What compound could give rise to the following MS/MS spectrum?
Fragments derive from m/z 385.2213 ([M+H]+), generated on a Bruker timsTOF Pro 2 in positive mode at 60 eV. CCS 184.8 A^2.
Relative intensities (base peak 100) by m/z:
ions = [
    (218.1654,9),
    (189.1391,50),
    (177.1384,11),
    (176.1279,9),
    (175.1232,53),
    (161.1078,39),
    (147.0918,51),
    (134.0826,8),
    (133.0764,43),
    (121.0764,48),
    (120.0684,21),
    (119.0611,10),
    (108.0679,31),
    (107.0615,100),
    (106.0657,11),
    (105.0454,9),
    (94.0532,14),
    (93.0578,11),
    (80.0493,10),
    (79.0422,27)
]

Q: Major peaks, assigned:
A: 189.1391 C12H17N2+, 175.1232 C11H15N2+, 147.0918 C9H11N2+, 133.0764 C8H9N2+, 121.0764 C7H9N2+
Q: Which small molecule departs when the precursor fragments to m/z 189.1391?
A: C7H11F3N2O
Q: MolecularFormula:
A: C19H27F3N4O
Q: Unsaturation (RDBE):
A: 7
Q: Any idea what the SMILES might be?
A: C(N1CCC(N(C)CCC2CCN(c3ccncc3)CC2)C1=O)C(F)(F)F
Q: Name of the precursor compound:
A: 3-[methyl({2-[1-(pyridin-4-yl)piperidin-4-yl]ethyl})amino]-1-(2,2,2-trifluoroethyl)pyrrolidin-2-one
